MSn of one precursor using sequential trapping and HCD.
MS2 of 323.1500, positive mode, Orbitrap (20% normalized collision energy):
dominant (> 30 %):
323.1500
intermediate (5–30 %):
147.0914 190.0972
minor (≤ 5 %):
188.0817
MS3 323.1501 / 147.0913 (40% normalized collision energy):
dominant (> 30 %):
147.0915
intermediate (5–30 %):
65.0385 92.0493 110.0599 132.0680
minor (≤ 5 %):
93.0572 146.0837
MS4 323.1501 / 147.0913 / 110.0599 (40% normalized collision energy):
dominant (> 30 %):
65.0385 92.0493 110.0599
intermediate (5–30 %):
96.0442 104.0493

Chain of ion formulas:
C18H19N4O2+, minus C9H8N2O2 gives C9H11N2+
- What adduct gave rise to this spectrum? [M+H]+
- Empirical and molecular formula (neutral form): C18H18N4O2
- Molecular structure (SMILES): COc1ccccc1C=NNC(=O)c1c(C)nc2ccc(C)cn12
